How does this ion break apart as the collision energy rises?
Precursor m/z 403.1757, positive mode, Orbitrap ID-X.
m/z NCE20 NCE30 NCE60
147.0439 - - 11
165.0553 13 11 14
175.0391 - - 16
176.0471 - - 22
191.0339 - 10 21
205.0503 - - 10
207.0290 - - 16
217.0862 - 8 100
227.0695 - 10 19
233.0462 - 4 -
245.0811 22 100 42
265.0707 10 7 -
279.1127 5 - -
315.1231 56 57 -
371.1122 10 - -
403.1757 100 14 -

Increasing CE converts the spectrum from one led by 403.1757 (C22H27O7+) to one led by 217.0862 (C13H13O3+).
Which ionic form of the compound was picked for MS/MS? [M+H]+. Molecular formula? C22H26O7. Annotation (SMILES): CC(C)C(=O)OC1c2cc3ccc(=O)oc3cc2OC1C(C)(C)OC(=O)C(C)C. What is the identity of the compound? [2-[2-(2-methylpropanoyloxy)propan-2-yl]-7-oxo-2,3-dihydrofuro[3,2-g]chromen-3-yl] 2-methylpropanoate.
